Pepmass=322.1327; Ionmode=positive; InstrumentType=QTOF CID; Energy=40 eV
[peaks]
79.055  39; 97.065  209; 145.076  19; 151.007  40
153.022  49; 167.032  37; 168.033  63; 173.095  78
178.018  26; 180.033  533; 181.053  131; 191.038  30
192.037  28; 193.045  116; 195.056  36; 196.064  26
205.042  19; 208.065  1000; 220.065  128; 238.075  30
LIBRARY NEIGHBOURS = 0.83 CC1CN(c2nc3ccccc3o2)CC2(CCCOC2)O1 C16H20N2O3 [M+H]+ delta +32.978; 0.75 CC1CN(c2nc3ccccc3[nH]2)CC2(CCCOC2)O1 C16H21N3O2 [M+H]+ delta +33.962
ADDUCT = [M+H]+
FORMULA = C16H20ClN3O2
GROUPS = nitrile; pyridine; morpholine; aryl chloride
SMILES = Cc1c(Cl)cnc(N2CC(C)OC3(CCCOC3)C2)c1C#N
